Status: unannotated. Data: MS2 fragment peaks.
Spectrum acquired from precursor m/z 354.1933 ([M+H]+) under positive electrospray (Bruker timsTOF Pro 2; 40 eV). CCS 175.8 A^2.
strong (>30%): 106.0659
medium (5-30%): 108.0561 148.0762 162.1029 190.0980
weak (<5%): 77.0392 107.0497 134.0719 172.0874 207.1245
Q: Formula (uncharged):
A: C19H23N5O2
Q: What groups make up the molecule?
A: amide; aniline nitrogen; benzene ring; piperidine
Q: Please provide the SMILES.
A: CC(=O)Nc1ccc(CNC(=O)C2CCN(c3cnccn3)CC2)cc1
